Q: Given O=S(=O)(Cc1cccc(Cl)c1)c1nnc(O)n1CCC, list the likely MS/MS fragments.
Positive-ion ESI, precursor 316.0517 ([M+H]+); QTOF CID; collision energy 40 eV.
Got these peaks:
| Mass | Relative (%) |
| --- | --- |
| 89.040 | 7 |
| 98.036 | 36 |
| 125.016 | 100 |
| 210.044 | 18 |
Ion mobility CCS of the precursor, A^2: 162.8
